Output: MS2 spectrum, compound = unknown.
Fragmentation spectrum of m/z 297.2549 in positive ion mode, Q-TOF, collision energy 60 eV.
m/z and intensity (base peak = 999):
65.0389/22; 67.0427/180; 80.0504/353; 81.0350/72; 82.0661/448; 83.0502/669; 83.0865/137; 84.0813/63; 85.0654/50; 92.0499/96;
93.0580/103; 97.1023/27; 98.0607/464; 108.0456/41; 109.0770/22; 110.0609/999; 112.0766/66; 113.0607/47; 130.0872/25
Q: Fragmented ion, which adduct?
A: [M+H]+
Q: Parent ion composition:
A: C17H33N2O2+
Q: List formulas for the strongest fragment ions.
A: 110.0609 C6H8NO+, 98.0607 C5H8NO+, 83.0502 C5H7O+
Q: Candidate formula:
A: C17H32N2O2
Q: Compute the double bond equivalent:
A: 3
Q: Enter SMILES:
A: COCC1(C(=O)NC2CC(C)(C)CC(C)(C)C2)CCNC1
